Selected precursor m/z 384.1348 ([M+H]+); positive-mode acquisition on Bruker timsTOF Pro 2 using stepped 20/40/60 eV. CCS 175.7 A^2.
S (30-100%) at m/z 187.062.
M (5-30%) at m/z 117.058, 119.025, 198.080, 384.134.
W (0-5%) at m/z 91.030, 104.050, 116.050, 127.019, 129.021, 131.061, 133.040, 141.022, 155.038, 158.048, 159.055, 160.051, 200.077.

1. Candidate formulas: C18H18ClN7O (+3.6 ppm), C16H25F3NO2PS (-5.3 ppm), C12H17N9O6 (-6.9 ppm); 122 CHNOPSFCl formulas within 10 ppm
2. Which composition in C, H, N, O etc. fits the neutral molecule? C18H18ClN7O
3. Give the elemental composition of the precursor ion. C18H19ClN7O+
4. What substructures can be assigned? urea, pyridine, piperazine, pyrazole, aryl chloride
5. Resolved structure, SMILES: O=C(Nc1ccc(-n2cccn2)nc1)N1CCN(c2ccncc2Cl)CC1
